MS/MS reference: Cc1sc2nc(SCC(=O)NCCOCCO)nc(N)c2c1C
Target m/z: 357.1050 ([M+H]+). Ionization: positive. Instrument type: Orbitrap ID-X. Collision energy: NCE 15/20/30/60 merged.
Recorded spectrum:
HIGH, over 30%: 252.026 [C10H10N3OS2+],165.048 [C8H9N2S+] | MID, 5 to 30%: 357.104 [C14H21N4O3S2+],224.031 [C9H10N3S2+] | LOW, up to 5%: 138.037
